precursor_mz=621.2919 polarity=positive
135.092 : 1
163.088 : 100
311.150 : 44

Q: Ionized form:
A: [2M+H]+
Q: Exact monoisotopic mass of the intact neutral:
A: 310.1430
Q: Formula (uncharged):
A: C17H18N4O2
Q: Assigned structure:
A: O=C1NCc2ccc(NC(=O)c3n[nH]c4c3CCCCC4)cc21
Q: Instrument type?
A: Bruker timsTOF Pro 2
Q: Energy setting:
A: 40 eV
Q: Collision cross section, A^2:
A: 255.2
